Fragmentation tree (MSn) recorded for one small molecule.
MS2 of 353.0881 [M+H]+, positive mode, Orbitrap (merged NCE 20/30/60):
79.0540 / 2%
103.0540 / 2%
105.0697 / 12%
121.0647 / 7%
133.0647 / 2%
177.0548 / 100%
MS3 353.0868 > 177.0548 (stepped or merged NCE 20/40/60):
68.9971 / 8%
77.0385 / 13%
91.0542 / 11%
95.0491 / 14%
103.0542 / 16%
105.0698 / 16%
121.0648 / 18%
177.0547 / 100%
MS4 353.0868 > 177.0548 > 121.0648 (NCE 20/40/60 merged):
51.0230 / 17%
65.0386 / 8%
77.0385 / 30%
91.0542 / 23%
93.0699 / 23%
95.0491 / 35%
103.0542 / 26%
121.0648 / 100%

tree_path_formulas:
C16H17O9+ -(C6H8O6)-> C10H9O3+ -(C2O2)-> C8H9O+
Elemental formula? C16H16O9
What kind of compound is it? Coumarin glycosides
Report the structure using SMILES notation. Cc1cc(=O)oc2cc(OC3OC(C(=O)O)C(O)C(O)C3O)ccc12
